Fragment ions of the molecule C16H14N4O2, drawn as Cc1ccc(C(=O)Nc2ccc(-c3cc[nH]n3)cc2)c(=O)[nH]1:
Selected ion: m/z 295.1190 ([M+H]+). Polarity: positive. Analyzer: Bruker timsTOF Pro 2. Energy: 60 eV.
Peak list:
[136.0401, 1000], [108.0451, 683], [80.0503, 558], [116.0502, 223], [89.0392, 190]
[219.0926, 156], [133.0765, 105], [210.0793, 78], [106.0660, 78], [160.0877, 76]
[181.0767, 75], [142.0531, 71], [205.0772, 67], [247.0871, 65], [92.0503, 56]
[115.0552, 51]
Collision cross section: 171.7
